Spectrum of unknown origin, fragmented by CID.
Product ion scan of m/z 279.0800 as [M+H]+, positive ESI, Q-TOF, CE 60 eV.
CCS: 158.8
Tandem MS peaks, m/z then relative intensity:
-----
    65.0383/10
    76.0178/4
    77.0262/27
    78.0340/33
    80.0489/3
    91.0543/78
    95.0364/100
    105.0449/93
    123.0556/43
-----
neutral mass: 278.0725
precursor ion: C13H15N2O3S+
diagnostic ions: 91.0543 = benzyl/tropylium
formula: C13H14N2O3S
groups: phenol, sulfonamide, benzene ring, pyridine
smiles: O=S(=O)(Cc1ccccc1)NCc1ccnc(O)c1
